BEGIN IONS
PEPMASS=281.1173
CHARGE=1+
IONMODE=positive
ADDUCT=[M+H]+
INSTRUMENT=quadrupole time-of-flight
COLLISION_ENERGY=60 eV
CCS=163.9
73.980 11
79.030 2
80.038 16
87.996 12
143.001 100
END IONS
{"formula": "C13H17ClN4O", "groups": "amide; nitrile; pyrazole; aryl chloride", "smiles": "Cn1cc(Cl)c(C(=O)NCC2(C#N)CCCCC2)n1", "name": "4-chloro-N-[(1-cyanocyclohexyl)methyl]-1-methyl-1H-pyrazole-3-carboxamide"}
